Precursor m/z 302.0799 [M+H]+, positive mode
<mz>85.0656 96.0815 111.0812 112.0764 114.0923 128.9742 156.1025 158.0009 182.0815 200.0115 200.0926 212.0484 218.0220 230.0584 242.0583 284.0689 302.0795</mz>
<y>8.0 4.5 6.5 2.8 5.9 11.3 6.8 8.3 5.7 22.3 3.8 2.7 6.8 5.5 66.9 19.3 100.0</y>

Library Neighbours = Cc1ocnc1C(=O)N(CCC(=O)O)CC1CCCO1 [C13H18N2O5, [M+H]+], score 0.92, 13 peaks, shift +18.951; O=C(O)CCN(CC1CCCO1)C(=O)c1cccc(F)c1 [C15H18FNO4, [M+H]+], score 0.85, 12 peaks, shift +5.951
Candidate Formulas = C9H17FNO7P (-0.1 ppm), C13H16ClNO5 (+3.1 ppm), C15H15N3S2 (+6.3 ppm), C10H7F4N7 (+9.0 ppm), C14H11N3O5 (+9.1 ppm); 50 CHNOPSFCl formulas within 10 ppm
Formula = C13H16ClNO5
Precursor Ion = C13H17ClNO5+
Fragments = 284.0689 C13H15ClNO4+, 242.0583 C11H13ClNO3+, 200.0115 C8H7ClNO3+, 158.0009 C6H5ClNO2+, 128.9742 C5H2ClO2+
Smiles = O=C(O)CCN(CC1CCCO1)C(=O)c1ccc(Cl)o1
Instrument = Bruker timsTOF Pro 2
Collision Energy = 20 eV
Ccs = 163.5
